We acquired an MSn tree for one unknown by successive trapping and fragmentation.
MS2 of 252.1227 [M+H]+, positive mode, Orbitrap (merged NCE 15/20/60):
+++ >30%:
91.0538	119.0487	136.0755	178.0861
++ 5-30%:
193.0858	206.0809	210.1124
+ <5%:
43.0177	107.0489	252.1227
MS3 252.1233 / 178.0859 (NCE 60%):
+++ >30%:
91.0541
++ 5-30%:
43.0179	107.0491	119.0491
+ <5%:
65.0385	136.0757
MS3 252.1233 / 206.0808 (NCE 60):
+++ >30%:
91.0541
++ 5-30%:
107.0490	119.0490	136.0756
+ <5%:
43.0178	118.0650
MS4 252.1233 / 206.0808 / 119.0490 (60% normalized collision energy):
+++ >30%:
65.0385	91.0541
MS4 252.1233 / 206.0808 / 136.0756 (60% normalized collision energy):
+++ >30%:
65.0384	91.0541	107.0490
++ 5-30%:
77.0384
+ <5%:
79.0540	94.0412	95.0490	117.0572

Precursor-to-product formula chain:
C13H18NO4+, minus C3H6O2 gives C10H12NO2+
C13H18NO4+, minus C2H6O gives C11H12NO3+, minus C3H5NO2 gives C8H7O+
C13H18NO4+, minus C2H6O gives C11H12NO3+, minus C3H2O2 gives C8H10NO+
{"formula": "C13H17NO4", "smiles": "CCOC(=O)C(Cc1ccc(O)cc1)NC(C)=O"}
